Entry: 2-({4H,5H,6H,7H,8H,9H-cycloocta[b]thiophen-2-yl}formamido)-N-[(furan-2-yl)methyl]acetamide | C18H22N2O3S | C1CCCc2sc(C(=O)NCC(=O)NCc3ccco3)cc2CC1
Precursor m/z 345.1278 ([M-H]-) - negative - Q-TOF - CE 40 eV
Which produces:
mz=96.0452 h=15.7 assignment=C5H6NO-; mz=98.0122 h=6.2 assignment=C3H2N2O2-; mz=99.0195 h=4.7 assignment=C3H3N2O2-; mz=151.0519 h=7.5 assignment=C7H7N2O2-; mz=165.0746 h=100.0 assignment=C10H13S-; mz=179.0466 h=56.7 assignment=C8H7N2O3-
Collision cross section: 190.3
